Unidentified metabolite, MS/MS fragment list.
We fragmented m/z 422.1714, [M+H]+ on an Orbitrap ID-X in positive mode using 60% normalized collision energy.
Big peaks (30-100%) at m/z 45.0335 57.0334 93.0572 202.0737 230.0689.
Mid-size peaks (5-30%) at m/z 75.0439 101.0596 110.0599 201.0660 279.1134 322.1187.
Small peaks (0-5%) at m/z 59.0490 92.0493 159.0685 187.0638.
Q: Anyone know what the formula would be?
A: C23H23N3O5
Q: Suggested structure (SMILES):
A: O=c1nc(OCC2COCCO2)cc2n1CCc1cc(OCc3ccccn3)ccc1-2
Q: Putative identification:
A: GPR84 antagonist 8
